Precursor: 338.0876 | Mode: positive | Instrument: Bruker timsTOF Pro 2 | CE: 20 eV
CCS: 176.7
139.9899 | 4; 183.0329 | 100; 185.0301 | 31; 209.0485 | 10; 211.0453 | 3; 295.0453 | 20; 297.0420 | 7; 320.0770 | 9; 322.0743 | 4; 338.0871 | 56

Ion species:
[M+H]+
Which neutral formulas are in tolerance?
C15H19Cl2F2NO (-2.5 ppm), C16H14ClF2N3O (+2.9 ppm), C12H15N7OS2 (+7.0 ppm); 82 CHNOPSFCl formulas within 10 ppm
Which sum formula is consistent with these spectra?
C16H14ClF2N3O
Key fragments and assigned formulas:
320.0770 C16H13ClF2N3+; 295.0453 C14H10ClF2N2O+; 209.0485 C10H10ClN2O+; 183.0329 C8H8ClN2O+; 139.9899 C6H3ClNO+
Mass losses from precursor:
H2O (water) to 320.0770
Ring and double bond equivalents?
10
Which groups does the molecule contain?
amide, aniline nitrogen, benzene ring, pyridine, piperazine, aryl fluoride, aryl chloride
Suggested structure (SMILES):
c1cnc(C(=O)N2CCN(c3cccc(F)c3F)CC2)cc1Cl
